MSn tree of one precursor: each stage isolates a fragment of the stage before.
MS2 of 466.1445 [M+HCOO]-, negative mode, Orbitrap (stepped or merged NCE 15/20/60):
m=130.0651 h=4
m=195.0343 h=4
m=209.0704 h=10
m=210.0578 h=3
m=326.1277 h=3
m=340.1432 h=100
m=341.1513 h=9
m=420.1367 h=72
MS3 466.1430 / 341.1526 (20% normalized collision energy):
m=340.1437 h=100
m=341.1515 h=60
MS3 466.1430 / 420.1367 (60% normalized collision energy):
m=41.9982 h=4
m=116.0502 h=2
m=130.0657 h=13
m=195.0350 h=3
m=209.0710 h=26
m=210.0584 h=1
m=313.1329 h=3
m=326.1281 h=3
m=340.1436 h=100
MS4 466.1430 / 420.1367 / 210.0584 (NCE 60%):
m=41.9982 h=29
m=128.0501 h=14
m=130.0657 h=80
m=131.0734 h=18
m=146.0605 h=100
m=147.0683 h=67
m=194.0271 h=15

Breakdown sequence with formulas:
C24H24N3O5S-, minus CH2O2 gives C23H22N3O3S-, minus C13H10N2O gives C10H12NO2S-
1. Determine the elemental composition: C23H23N3O3S
2. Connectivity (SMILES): CS(=O)(=O)N1CCCc2cc(C(=O)Nc3ccc(Cc4ccncc4)cc3)ccc21
